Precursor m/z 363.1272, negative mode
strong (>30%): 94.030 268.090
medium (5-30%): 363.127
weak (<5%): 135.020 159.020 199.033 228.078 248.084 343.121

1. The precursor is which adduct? [M-H]-
2. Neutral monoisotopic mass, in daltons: 364.1347
3. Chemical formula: C17H18F2N4O3
4. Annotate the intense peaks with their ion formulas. 268.090 C12H12F2N3O2-; 248.084 C12H11FN3O2-; 135.020 C6H3N2O2-; 94.030 C5H4NO-
5. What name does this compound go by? N-[2-(2,2-difluoroethoxy)pyridin-3-yl]-3-(pyridin-3-yloxy)pyrrolidine-1-carboxamide
6. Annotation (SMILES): O=C(Nc1cccnc1OCC(F)F)N1CCC(Oc2cccnc2)C1
7. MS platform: Bruker timsTOF Pro 2
8. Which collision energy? 20/40/60 eV combined
9. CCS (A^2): 186.3
